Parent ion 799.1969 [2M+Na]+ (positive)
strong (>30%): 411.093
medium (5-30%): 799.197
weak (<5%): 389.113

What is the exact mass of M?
388.1035
What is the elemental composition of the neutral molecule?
C20H15F3N2O3
MS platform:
Bruker timsTOF Pro 2
CE:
20 eV
Collision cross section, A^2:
278.0
